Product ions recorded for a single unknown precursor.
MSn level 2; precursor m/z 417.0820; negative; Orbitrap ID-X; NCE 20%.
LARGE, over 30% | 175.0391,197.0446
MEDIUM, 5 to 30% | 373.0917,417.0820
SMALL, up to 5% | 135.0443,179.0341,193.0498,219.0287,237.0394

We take [M-H]-, so the intact neutral weighs 417.0820 + 1.0073 = 418.0893 Da.
Formula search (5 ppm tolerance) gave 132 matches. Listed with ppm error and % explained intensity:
C15H19ClN4O8 +0.3 ppm, 100%
C16H22F4O4S2 -0.7 ppm, 100%
C20H18O10 -1.7 ppm, 100%
Coverage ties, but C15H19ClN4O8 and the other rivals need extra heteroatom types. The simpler C20H18O10 is right (-1.7 ppm; RDBE 12).
With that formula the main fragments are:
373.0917 C19H17O8-, loss of carbon dioxide (CO2)
237.0394 C11H9O6-, loss of C9H8O4
197.0446 C9H9O5-, loss of C11H8O5
179.0341 C9H7O4-, loss of C11H10O6; caffeate
175.0391 C10H7O3-, loss of C10H10O7
This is Salvianolic acid D (C20H18O10): O=C(O)Cc1c(C=CC(=O)OC(Cc2ccc(O)c(O)c2)C(=O)O)ccc(O)c1O
Anyone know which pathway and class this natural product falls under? Shikimates and Phenylpropanoids > Phenylpropanoids (C6-C3)
